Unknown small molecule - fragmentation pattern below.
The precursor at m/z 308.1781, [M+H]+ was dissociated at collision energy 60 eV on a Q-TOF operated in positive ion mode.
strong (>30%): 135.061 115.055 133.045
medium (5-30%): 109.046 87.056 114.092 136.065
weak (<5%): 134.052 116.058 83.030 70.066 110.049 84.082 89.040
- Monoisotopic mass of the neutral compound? 307.1696
- Ion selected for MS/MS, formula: C16H23FN3O2+
- m/z 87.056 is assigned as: C3H7N2O+
- Key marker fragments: 109.046 = fluorobenzyl
- Best-fit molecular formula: C16H22FN3O2
- What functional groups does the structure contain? tertiary amine, urea, benzene ring, morpholine, aryl fluoride
- SMILES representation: C1COCCN1CCNC(=O)NC1CCc2cc(F)ccc21
